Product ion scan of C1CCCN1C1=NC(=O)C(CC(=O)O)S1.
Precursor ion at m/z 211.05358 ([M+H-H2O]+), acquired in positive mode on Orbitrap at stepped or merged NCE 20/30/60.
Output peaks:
  55.02878 (28)
  58.99471 (27)
  71.98978 (10)
  79.02072 (6)
  86.98993 (6)
  97.07559 (72)
  114.03672 (24)
  183.05819 (52)
  211.05327 (100)
